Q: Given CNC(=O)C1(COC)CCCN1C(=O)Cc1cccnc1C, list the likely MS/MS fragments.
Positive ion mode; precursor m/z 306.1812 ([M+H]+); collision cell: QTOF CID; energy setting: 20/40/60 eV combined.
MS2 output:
82.0655:15[C5H8N+] 106.0660:48[C7H8N+] 114.0923:100[C6H12NO+] 134.0609:79[C8H8NO+] 173.1294:17[C8H17N2O2+] 247.1446:27[C14H19N2O2+] 274.1552:12[C15H20N3O2+] 306.1819:44[C16H24N3O3+]
CCS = 173.5
